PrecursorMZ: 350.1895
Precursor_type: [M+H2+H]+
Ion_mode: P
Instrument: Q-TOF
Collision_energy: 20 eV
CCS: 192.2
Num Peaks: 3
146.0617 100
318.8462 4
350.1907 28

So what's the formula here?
C18H25N3O2S
double_bond_equivalents:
8
Resolved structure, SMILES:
CC(CO)(CNCc1cnc(N2CCOCC2)s1)c1ccccc1
